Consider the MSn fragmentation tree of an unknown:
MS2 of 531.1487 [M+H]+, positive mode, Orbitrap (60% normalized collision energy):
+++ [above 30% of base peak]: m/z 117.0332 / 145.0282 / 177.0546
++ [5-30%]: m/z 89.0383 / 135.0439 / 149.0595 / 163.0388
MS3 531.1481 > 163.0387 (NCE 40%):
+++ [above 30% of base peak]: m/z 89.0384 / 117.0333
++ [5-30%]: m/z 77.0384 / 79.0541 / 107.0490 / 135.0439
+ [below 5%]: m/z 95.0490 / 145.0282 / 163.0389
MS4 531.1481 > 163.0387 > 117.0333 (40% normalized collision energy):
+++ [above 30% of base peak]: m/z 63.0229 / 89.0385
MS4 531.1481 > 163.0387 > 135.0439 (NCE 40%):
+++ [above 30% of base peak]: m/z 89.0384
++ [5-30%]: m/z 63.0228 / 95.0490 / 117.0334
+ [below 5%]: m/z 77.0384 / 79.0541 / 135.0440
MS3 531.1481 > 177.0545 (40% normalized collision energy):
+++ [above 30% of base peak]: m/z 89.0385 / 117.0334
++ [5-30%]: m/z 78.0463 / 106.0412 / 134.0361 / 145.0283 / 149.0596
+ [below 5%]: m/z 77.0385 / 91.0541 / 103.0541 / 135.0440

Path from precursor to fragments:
C26H27O12+ -(C17H20O9)-> C9H7O3+ -(CH2O2)-> C8H5O+
C26H27O12+ -(C17H20O9)-> C9H7O3+ -(CO)-> C8H7O2+
C26H27O12+ -(C16H18O9)-> C10H9O3+
MolecularFormula: C26H26O12. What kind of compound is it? Organooxygen compounds. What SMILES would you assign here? COc1cc(C=CC(=O)OC2CC(O)(C(=O)O)CC(O)C2OC(=O)C=Cc2ccc(O)c(O)c2)ccc1O. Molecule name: 4-Caffeoyl-5-feruloylquinic acid. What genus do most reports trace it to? Coffea.
